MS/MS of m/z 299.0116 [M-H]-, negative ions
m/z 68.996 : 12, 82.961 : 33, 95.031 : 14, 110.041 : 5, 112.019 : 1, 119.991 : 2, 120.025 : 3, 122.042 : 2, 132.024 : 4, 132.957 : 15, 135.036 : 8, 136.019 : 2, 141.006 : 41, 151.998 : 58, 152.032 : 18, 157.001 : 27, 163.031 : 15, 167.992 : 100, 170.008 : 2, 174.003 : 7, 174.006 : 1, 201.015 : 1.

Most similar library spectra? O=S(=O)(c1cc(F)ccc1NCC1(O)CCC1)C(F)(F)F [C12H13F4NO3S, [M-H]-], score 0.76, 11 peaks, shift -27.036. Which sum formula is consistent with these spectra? C9H8F4N2O3S. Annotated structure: NC(=O)CNc1ccc(F)cc1S(=O)(=O)C(F)(F)F. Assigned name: 2-[(4-fluoro-2-trifluoromethanesulfonylphenyl)amino]acetamide. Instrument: Bruker timsTOF Pro 2. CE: 40 eV. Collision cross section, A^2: 148.3.
